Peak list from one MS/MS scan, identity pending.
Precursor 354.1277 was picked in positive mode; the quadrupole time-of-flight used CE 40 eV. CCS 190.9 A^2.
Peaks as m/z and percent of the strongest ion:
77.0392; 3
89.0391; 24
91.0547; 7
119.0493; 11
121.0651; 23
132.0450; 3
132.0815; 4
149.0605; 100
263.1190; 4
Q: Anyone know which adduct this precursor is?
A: [M+H]+
Q: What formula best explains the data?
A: C19H19N3O2S
Q: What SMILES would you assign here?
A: COCc1cccc(C(=O)Nc2nnc(-c3ccc(C)cc3C)s2)c1
Q: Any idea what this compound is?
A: N-[5-(2,4-dimethylphenyl)-1,3,4-thiadiazol-2-yl]-3-(methoxymethyl)benzamide
